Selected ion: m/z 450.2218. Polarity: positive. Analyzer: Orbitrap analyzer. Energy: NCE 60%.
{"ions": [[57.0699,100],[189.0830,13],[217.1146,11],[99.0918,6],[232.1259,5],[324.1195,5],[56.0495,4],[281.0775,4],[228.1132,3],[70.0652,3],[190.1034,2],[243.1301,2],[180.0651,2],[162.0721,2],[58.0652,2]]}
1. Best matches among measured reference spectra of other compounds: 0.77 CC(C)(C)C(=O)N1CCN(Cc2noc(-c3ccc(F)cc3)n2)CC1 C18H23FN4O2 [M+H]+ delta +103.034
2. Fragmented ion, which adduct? [M+H]+
3. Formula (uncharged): C23H32FN3O3S
4. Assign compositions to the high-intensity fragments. 189.0830 C11H10FN2+, 99.0918 C5H11N2+, 57.0699 C4H9+, 56.0495 C3H6N+
5. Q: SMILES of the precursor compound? CCCC(CCC)C(=O)N1CCCN(C2=NS(=O)(=O)C(c3ccc(F)cc3)=C2C)CC1
6. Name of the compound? 1-{4-[5-(4-FLUOROPHENYL)-4-METHYL-1,1-DIOXIDO-3-ISOTHIAZOLYL]-1,4-DIAZEPAN-1-YL}-2-PROPYL-1-PENTANONE
